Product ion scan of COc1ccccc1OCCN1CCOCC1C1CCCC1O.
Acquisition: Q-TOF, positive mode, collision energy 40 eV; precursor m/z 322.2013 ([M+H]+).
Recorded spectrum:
peaks = [(77.040, 99), (85.053, 76), (86.061, 218), (88.076, 109), (91.055, 118), (93.071, 152), (95.050, 100), (112.077, 999), (114.092, 227), (121.066, 110), (123.045, 107), (123.105, 91), (151.076, 216), (153.116, 86), (180.139, 96), (194.119, 224), (198.150, 166), (236.129, 860), (304.192, 127), (322.202, 88)]
